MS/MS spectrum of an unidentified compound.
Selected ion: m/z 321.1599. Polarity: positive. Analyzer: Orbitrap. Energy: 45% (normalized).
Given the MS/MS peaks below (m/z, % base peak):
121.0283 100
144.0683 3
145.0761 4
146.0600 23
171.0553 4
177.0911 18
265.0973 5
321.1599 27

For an [M+H]+ ion, the uncharged species has mass 321.1599 - 1.0073 = 320.1526 Da.
How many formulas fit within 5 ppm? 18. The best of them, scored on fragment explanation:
C11H22FN6O2P +0.1 ppm, 81%
C20H20N2O2 +0.5 ppm, 100%
C10H18F2N8O2 +1.7 ppm, 81%
C17H21FN2O3 -3.1 ppm, 97%
C18H25O3P -4.7 ppm, 76%
Best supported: C20H20N2O2, mass error +0.5 ppm, RDBE 12.
Reading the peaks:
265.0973 C16H13N2O2+, loss of butene (C4H8)
177.0911 C11H13O2+, loss of C9H8N2
171.0553 C10H7N2O+, loss of C10H14O
146.0600 C9H8NO+, loss of C11H13NO
145.0761 C9H9N2+, loss of C11H12O2
121.0283 C7H5O2+, loss of C13H16N2
Assign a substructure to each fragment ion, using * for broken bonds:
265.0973 *Oc1ccc(C(=O)Nc2cccc3ncccc23)cc1
177.0911 *C(=O)c1ccc(OCC(C)C)cc1
171.0553 *C(=O)Nc1cccc2ncccc12
145.0761 *Nc1cccc2ncccc12
Output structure CC(C)COc1ccc(C(=O)Nc2cccc3ncccc23)cc1, formula C20H20N2O2.
